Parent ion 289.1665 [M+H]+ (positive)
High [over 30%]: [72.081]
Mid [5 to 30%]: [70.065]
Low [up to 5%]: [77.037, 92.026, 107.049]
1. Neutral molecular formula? C15H20N4O2
2. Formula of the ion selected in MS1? C15H21N4O2+
3. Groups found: amide, methoxy, tertiary amine, benzene ring, pyrazole
4. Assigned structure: COc1cccc(C(=O)Nc2ccn(CCN(C)C)n2)c1
5. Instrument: Bruker timsTOF Pro 2
6. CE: 60 eV
7. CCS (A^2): 170.5
